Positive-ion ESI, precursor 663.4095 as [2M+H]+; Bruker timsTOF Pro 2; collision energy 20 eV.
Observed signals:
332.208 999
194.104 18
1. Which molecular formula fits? C17H25N5O2
2. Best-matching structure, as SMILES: C1(C)CC(C)CC(C(=O)N(C)Cc2nnc3c(=O)n(C)ccn23)C1
